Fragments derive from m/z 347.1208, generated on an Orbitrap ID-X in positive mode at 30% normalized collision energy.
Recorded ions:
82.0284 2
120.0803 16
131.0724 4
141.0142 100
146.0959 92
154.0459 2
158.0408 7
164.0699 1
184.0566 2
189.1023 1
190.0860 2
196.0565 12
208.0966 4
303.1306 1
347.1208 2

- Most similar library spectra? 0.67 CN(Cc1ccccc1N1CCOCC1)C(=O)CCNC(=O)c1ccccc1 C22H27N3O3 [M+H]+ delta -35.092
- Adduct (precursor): [M+H]+
- Exact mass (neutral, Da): 346.1129
- Possible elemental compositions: C15H17F3N2O4 (-1.5 ppm), C18H16F2N2O3 (+1.8 ppm), C12H18N4O8 (+3.1 ppm), C23H19ClO (+3.1 ppm); 45 CHNOPSFCl formulas within 5 ppm
- Chemical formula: C18H16F2N2O3
- 2D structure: Cc1ccc(N2CC(CNC(=O)c3c(F)cccc3F)OC2=O)cc1
